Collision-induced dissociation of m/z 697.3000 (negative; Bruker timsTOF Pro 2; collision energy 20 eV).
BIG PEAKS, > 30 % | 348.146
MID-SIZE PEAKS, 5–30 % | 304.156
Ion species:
[2M-H]-
Mass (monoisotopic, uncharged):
349.1539
Empirical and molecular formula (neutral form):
C19H19N5O2
Q: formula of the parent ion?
C38H37N10O4-
Which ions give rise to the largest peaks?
348.146 C19H18N5O2-
